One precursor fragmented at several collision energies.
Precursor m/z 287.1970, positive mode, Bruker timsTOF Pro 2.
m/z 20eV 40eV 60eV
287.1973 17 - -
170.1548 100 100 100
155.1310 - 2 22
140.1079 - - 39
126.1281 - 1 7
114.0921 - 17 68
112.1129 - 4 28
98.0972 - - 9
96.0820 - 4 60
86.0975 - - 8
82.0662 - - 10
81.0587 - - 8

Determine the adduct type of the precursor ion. [M+H]+. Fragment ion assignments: 170.1548 C10H20NO+; 155.1310 C9H17NO+; 140.1079 C8H14NO+; 114.0921 C6H12NO+; 112.1129 C7H14N+; 96.0820 C6H10N+. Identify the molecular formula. C14H26N2O4. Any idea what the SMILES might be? CC1CN(C(C(=O)N(C)CC(=O)O)C(C)C)CC(C)O1.
